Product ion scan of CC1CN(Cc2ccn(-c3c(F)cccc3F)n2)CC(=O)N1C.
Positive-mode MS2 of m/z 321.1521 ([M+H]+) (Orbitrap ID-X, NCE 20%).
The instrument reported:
Peak & mass/charge & I(rel) \\
1 & 72.081 & 132 \\
2 & 84.044 & 38 \\
3 & 86.096 & 156 \\
4 & 181.082 & 42 \\
5 & 193.057 & 1000 \\
6 & 210.109 & 29 \\
7 & 211.068 & 68 \\
8 & 222.084 & 47 \\
9 & 236.100 & 66 \\
10 & 250.115 & 46 \\
11 & 293.157 & 532 \\
12 & 321.152 & 429 \\
